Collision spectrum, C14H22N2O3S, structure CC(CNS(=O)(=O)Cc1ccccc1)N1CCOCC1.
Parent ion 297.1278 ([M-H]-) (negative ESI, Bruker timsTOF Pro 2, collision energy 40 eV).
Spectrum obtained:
{"ions": [[91.981, 1.00, "CH2NO2S-"], [64.970, 0.16, "HO2S-"], [63.961, 0.09, "O2S-"]]}
CCS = 171.8
